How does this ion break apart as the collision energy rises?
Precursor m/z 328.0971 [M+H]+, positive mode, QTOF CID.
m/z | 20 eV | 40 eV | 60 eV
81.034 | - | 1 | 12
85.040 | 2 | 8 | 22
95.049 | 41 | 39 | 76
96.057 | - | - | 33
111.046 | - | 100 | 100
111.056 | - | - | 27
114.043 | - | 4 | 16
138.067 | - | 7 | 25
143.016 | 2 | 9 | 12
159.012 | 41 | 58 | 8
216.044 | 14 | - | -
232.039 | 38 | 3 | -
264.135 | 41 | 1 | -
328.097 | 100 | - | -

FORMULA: C13H17N3O5S
SMILES: Cc1cc(S(=O)(=O)N2CCOC(c3nnc(C)o3)C2)c(C)o1
